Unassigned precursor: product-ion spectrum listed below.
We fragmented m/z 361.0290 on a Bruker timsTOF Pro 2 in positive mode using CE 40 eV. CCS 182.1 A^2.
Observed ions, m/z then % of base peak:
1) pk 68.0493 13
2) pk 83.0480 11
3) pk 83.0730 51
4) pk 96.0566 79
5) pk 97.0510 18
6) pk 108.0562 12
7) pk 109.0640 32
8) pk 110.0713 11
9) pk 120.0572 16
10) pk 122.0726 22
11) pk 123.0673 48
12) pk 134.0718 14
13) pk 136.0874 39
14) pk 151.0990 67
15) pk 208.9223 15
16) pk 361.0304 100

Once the [M+H]+ adduct is accounted for, M = 361.0290 - 1.0073 = 360.0217 Da.
Taking C13H14Cl2N4O2S from the 166 candidates at 10 ppm (+0.8 ppm error, RDBE 8).
Taking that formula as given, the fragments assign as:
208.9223 C6H3Cl2O2S+, loss of C7H12N4
151.0990 C7H11N4+, loss of C6H4Cl2O2S
136.0874 C7H10N3+, loss of C6H5Cl2NO2S
134.0718 C7H8N3+, loss of C6H7Cl2NO2S
123.0673 C5H7N4+, loss of C8H8Cl2O2S
108.0562 C5H6N3+, loss of C8H9Cl2NO2S
96.0566 C4H6N3+, loss of C9H9Cl2NO2S
83.0730 C5H9N+, loss of C8H6Cl2N3O2S
68.0493 C4H6N+, loss of C9H9Cl2N3O2S
Likely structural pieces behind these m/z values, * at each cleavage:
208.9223 *S(=O)(=O)c1cc(Cl)cc(Cl)c1
151.0990 *N1CCCC(c2nnc[nH]2)C1
136.0874 *CCCC(C*)c1nnc[nH]1
134.0718 *CCCC(C*)c1nnc[nH]1
Final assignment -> 1-(3,5-dichlorobenzenesulfonyl)-3-(4H-1,2,4-triazol-3-yl)piperidine, C13H14Cl2N4O2S, C1CCN(S(=O)(=O)c2cc(Cl)cc(Cl)c2)CC1c1nnc[nH]1
